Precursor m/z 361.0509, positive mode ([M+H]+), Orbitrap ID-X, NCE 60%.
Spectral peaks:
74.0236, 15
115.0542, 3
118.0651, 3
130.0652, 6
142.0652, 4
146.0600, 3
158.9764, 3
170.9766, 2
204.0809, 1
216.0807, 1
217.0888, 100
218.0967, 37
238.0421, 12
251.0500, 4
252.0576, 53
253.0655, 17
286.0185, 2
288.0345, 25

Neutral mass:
360.0432
What's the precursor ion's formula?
C18H15Cl2N2O2+
Which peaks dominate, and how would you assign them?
288.0345 C16H12Cl2N+; 253.0655 C16H12ClN+; 252.0576 C16H11ClN+; 238.0421 C15H9ClN+; 218.0967 C16H12N+; 217.0888 C16H11N+; 130.0652 C9H8N+; 74.0236 C2H4NO2+
What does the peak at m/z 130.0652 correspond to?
C9H8N+
Product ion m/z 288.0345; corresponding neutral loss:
C2H3NO2
List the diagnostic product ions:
130.0652 = indolylmethyl (quinolinium)
Give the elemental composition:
C18H14Cl2N2O2
Unsaturation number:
12
What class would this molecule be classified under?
Harmala alkaloids
What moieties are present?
carboxylic acid; secondary amine; benzene ring; indole; aryl chloride
So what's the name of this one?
GNF-Pf-4188
Annotation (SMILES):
O=C(O)C1Cc2c([nH]c3ccccc23)C(c2ccc(Cl)cc2Cl)N1
